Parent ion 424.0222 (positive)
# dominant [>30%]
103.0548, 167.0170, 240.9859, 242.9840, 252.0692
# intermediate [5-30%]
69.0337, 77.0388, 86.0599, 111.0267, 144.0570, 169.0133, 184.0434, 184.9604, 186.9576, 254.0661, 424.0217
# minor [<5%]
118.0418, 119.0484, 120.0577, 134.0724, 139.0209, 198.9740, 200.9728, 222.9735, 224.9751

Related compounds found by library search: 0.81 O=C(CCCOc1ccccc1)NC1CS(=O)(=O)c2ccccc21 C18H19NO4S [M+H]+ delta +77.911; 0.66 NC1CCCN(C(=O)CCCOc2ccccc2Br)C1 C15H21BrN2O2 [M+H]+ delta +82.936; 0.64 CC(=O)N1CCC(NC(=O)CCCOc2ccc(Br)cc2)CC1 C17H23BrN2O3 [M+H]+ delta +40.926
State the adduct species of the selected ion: [M+H]+
Composition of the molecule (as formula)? C18H18BrNO4S
Structural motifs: amide; sulfone; benzene ring; aryl bromide
Molecular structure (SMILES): O=C(CCCOc1ccccc1Br)NC1CS(=O)(=O)c2ccccc21
Title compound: 4-(2-bromophenoxy)-N-(1,1-dioxo-2,3-dihydro-1lambda6-benzothiophen-3-yl)butanamide
Instrument: Bruker timsTOF Pro 2
Which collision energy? stepped 20/40/60 eV
Collision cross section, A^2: 189.6
